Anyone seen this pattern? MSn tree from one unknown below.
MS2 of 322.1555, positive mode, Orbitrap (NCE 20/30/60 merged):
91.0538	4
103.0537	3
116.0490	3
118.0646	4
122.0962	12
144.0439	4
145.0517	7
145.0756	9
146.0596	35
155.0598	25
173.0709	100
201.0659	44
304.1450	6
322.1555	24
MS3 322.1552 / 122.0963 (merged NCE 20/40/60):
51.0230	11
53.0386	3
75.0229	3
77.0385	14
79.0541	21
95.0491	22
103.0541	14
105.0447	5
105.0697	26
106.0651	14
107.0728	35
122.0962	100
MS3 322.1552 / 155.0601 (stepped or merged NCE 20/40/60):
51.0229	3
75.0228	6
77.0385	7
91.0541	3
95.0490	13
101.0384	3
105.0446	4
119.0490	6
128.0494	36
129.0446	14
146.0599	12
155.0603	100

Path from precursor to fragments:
C19H20N3O2+, minus C11H8N2O2 gives C8H12N+
C19H20N3O2+, minus C9H13NO2 gives C10H7N2+
1. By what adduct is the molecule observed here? [M+H]+
2. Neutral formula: C19H19N3O2
3. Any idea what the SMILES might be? Cc1ccc(NC(=O)Cc2nn(C)c(=O)c3ccccc23)c(C)c1
